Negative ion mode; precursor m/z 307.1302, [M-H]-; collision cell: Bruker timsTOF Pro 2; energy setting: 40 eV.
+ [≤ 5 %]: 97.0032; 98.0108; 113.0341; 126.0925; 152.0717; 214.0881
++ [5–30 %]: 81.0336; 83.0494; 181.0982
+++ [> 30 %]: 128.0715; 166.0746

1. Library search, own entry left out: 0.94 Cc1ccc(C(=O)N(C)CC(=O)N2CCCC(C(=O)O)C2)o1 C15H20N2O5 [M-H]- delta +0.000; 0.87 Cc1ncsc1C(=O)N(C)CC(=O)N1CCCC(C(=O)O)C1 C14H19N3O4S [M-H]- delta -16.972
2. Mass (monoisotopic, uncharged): 308.1372
3. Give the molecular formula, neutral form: C15H20N2O5
4. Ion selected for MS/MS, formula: C15H19N2O5-
5. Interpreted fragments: 181.0982 C9H13N2O2-, 166.0746 C8H10N2O2-, 128.0715 C6H10NO2-, 83.0494 C5H7O-, 81.0336 C5H5O-
6. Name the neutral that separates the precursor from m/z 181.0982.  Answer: C6H6O3
7. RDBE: 7
8. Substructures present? carboxylic acid; amide; piperidine; furan
9. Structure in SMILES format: Cc1ccoc1C(=O)N(C)CC(=O)N1CCCC(C(=O)O)C1
10. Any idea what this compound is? 1-{2-[N-methyl-1-(3-methylfuran-2-yl)formamido]acetyl}piperidine-3-carboxylic acid
